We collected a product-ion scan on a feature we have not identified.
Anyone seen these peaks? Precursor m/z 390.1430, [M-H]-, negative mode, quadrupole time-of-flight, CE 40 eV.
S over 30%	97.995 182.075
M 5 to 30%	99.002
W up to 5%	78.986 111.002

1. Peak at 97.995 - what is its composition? C3H2N2S-
2. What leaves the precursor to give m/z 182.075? C10H12N2OS
3. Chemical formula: C18H25N5OS2
4. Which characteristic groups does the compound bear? urea; thiazole
5. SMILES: s1c(NC(=O)N2CCCN(c3nccs3)CC2)nc2c1CC(CC)CC2
